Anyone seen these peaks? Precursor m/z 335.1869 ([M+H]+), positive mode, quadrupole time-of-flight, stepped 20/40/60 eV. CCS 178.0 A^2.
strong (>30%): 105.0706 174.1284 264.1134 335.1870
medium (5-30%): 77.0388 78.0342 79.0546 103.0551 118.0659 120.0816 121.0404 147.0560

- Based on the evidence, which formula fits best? C20H22N4O
- Tentative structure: O=c1cc(NCc2ccccc2CN2CCCC2)nc2ccccn12
